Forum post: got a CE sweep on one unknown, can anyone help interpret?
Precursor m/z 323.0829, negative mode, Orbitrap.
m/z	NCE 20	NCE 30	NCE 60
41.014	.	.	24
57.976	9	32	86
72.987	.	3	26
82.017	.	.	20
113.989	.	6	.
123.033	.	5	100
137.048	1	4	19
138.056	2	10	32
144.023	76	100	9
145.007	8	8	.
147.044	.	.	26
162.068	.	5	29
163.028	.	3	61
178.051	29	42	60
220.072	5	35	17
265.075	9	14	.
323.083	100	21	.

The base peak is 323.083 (C13H15N4O4S-) when the collision energy is low and 123.033 (C6H5NO2-) when it is high.
Which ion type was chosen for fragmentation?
[M-H]-
What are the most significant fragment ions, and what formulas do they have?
265.075 C11H13N4O2S-; 178.051 C9H8NO3-; 163.028 C8H5NO3-; 144.023 C4H6N3OS-; 138.056 C7H8NO2-; 137.048 C7H7NO2-; 123.033 C6H5NO2-
What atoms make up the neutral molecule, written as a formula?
C13H16N4O4S
Canonical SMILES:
COCc1nnc(NC(=O)Cn2cc(OC)c(=O)cc2C)s1
